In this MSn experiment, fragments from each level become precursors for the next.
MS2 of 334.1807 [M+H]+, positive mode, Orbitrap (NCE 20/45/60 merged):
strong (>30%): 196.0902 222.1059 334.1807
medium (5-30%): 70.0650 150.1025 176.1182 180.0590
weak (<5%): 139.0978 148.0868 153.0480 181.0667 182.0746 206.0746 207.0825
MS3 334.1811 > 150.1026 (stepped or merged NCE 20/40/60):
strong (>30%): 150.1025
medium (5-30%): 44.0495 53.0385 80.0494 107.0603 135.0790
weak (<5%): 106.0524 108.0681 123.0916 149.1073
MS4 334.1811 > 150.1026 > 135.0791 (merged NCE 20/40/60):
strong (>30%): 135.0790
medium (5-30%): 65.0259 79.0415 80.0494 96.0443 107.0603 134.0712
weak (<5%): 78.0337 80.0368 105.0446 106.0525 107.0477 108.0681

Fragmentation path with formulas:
C15H24N7S+ -(C7H12N4S)-> C8H12N3+ -(CH3)-> C7H9N3+
{"formula": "C15H23N7S", "smiles": "CCc1cc(N2CCN(CCn3nccn3)CC2)nc(SC)n1"}
